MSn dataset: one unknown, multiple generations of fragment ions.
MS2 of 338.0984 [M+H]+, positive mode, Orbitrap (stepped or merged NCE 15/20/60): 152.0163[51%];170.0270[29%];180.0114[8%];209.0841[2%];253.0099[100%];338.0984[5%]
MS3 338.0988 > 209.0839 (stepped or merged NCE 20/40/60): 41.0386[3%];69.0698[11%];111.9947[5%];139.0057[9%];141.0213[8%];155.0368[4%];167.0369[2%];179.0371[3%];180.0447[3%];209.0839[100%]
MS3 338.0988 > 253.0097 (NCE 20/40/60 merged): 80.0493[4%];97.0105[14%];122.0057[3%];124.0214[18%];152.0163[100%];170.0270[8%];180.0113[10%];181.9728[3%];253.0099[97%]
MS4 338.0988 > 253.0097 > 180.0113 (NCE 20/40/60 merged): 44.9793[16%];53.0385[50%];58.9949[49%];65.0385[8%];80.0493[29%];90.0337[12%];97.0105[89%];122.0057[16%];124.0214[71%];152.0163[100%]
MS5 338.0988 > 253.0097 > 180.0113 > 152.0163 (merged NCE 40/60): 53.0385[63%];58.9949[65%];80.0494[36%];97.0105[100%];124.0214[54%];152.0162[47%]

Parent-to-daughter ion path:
C15H20N3O2S2+ -(C5H11N)-> C10H9N2O2S2+
{"formula": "C15H19N3O2S2", "smiles": "Cc1cc2c(=O)n(C)c(SCC(=O)NC3CCCC3)nc2s1"}
